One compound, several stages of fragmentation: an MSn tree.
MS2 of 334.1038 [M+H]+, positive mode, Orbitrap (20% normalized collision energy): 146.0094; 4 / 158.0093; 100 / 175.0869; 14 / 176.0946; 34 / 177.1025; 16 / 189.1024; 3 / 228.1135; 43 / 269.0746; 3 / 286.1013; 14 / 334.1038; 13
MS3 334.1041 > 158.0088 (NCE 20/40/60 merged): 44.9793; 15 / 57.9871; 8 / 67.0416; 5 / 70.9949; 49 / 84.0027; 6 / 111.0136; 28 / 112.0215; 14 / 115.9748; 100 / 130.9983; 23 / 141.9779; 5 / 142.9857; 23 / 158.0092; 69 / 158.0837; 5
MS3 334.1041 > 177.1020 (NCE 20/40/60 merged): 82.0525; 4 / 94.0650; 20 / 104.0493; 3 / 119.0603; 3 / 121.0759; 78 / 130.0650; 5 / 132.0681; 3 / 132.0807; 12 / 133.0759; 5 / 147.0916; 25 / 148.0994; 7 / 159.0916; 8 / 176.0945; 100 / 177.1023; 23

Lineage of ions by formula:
C16H20N3OS2+ -(C10H12N2O)-> C6H8NS2+
C16H20N3OS2+ -(C6H7NS2)-> C10H13N2O+
Formula	C16H19N3OS2
Smiles	CSCc1cnc(CNc2ccc3c(c2)CCCC(=O)N3)s1
